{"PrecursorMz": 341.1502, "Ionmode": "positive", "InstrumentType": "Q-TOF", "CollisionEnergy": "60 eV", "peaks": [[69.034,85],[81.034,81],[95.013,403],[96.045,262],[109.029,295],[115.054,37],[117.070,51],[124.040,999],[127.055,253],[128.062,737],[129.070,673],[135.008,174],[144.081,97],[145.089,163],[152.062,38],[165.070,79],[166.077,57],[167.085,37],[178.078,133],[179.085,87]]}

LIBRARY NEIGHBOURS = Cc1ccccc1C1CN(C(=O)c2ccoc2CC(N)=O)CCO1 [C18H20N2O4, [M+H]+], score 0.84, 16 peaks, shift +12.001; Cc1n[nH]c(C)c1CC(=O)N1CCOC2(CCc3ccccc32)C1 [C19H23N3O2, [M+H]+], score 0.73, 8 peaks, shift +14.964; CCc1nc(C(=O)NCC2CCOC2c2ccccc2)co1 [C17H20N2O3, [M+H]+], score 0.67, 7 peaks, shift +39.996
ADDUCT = [M+H]+
FORMULA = C19H20N2O4
FRAGMENTS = 129.070 C10H9+; 128.062 C10H8+; 124.040 C6H6NO2+
RDBE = 11
GROUPS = amide; benzene ring; morpholine; furan
SMILES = c1cccc2c1CCC21CN(C(=O)c2ccoc2CC(N)=O)CCO1
